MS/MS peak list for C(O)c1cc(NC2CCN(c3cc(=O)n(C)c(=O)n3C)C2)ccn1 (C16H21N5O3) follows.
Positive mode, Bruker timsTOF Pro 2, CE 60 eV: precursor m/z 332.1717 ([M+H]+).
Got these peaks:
intense, >30%: 177.103 [C10H13N2O+]	159.092 [C10H11N2+]	158.084 [C10H10N2+]	157.077 [C10H9N2+]	137.071 [C7H9N2O+]	119.062 [C7H7N2+]	117.058 [C8H7N+]. moderate, 5-30%: 143.068	142.065 [C10H8N+]	132.081 [C9H10N+]	132.069 [C8H8N2+]	131.061 [C8H7N2+]	130.063	115.055	107.062 [C6H7N2+]	92.050 [C6H6N+].
CCS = 181.6
